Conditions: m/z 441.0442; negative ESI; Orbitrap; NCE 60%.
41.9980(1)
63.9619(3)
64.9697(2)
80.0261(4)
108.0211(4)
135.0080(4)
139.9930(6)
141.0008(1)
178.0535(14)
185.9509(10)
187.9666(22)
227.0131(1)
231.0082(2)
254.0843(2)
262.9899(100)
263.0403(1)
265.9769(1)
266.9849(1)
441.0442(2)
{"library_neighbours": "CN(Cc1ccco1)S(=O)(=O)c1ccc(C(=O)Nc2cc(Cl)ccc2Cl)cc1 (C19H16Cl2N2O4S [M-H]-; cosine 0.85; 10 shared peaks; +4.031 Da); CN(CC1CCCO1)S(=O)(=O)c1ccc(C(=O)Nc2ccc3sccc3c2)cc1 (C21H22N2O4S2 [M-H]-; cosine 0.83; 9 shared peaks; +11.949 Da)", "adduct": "[M-H]-", "neutral_mass": "442.0521", "candidate_formulas": "C19H20Cl2N2O4S (-1.4 ppm), C15H18ClF2N2O7P (+1.5 ppm), C15H15FN6O5S2 (-3.3 ppm), C21H8ClFN8O (+4.8 ppm); 189 CHNOPSFCl formulas within 5 ppm", "formula": "C19H20Cl2N2O4S", "fragments": "187.9666 C7H4Cl2NO-; 178.0535 C6H12NO3S-; 63.9619 O2S-", "smiles": "CC1CN(S(=O)(=O)c2ccc(C(=O)Nc3cc(Cl)cc(Cl)c3)cc2)CC(C)O1"}
